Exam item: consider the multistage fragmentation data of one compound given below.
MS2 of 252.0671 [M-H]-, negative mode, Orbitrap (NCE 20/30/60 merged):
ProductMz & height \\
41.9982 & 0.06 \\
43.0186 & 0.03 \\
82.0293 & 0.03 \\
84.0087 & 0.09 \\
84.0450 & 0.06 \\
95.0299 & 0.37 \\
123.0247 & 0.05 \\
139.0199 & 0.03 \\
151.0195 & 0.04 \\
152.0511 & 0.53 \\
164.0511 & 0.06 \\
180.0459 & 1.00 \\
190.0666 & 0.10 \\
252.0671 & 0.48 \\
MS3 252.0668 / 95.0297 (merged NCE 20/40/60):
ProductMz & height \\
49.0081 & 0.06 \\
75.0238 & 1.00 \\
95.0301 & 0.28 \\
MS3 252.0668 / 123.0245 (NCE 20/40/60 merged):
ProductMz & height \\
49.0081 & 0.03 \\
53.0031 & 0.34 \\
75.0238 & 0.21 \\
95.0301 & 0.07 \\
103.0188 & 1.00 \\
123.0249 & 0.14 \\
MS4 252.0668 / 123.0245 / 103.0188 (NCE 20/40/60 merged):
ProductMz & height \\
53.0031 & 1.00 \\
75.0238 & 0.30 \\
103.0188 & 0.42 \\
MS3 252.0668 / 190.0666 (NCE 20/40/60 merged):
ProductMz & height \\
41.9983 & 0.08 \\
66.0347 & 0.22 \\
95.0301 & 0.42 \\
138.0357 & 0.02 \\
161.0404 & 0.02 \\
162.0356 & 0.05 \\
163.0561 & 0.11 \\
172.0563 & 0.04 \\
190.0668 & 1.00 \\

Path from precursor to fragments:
C12H11FNO4-, minus C6H7NO4 gives C6H4F-
C12H11FNO4-, minus CH2O3 gives C11H9FNO-
{"formula": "C12H12FNO4", "smiles": "O=C(O)C1CC(O)CN1C(=O)c1ccc(F)cc1"}
